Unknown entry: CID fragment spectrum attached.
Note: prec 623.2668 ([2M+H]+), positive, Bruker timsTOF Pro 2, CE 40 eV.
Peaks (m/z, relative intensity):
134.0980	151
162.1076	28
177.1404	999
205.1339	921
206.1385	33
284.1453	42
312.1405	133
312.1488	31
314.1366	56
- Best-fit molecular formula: C14H21N3O3S
- Functional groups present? lactam; sulfonamide; benzene ring
- Suggested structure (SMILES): CCNS(=O)(=O)N1CCCNC(=O)C1Cc1ccccc1
